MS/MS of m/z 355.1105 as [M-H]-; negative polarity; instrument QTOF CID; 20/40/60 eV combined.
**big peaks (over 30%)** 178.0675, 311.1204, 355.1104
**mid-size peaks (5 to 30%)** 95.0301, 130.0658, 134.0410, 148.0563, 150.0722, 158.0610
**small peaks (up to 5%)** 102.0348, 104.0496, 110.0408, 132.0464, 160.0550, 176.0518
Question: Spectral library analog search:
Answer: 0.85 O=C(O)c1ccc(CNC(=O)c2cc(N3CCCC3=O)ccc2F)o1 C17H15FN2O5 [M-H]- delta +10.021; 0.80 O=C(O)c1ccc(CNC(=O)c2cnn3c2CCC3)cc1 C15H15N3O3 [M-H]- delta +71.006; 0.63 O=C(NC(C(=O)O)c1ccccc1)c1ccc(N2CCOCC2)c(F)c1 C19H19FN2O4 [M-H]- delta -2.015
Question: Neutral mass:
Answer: 356.1172
Question: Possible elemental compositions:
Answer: C12H23ClFN4O3P (-0.7 ppm), C9H21ClF4N6S (+1.3 ppm), C19H17FN2O4 (+1.5 ppm), C17H16F4N2O2 (+8.4 ppm); 101 CHNOPSFCl formulas within 10 ppm
Question: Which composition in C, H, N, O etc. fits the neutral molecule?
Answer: C19H17FN2O4
Question: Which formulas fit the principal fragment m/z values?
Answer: 311.1204 C18H16FN2O2-; 178.0675 C10H9FNO-; 158.0610 C10H8NO-; 150.0722 C9H9FN-; 148.0563 C9H7FN-; 134.0410 C8H5FN-; 130.0658 C9H8N-; 95.0301 C6H4F-
Question: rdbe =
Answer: 12
Question: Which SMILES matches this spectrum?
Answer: O=C(O)c1ccc(CNC(=O)c2cc(N3CCCC3=O)ccc2F)cc1
